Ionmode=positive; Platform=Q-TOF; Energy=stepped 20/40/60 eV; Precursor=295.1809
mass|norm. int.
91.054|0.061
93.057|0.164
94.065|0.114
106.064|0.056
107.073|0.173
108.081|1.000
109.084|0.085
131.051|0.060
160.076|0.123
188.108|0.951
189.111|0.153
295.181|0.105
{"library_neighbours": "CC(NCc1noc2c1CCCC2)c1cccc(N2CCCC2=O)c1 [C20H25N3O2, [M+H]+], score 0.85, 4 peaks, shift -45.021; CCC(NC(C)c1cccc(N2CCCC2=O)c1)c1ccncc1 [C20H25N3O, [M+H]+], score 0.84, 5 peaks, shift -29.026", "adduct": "[M+H]+", "formula": "C19H22N2O", "precursor_ion": "C19H23N2O+", "diagnostic_ions": "91.054 = benzyl/tropylium", "smiles": "Cc1cncc(CNC2CC3(CCC3)Oc3ccccc32)c1", "name": "N-[(5-methylpyridin-3-yl)methyl]-3,4-dihydrospiro[1-benzopyran-2,1'-cyclobutan]-4-amine"}
